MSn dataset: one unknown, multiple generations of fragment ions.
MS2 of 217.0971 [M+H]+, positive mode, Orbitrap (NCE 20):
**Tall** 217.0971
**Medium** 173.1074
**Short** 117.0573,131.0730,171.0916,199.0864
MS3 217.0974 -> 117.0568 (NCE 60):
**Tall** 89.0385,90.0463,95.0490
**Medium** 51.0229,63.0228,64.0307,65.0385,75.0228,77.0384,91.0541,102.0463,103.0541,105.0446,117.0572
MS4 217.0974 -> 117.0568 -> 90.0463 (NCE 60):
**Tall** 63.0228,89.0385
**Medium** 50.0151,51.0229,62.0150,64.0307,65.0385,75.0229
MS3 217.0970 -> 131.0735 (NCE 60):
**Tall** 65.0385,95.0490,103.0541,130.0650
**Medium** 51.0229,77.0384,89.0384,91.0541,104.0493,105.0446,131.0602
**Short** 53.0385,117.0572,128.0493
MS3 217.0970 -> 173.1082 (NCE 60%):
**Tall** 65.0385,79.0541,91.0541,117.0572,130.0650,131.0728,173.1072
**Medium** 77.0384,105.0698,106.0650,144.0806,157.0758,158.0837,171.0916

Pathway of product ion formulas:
C12H13N2O2+ -(CO2)-> C11H13N2+
Elemental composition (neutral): C12H12N2O2. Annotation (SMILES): Cc1ccc(-n2ncc(C(=O)O)c2C)cc1. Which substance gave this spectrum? 5-methyl-1-(4-methylphenyl)-1H-pyrazole-4-carboxylic acid.
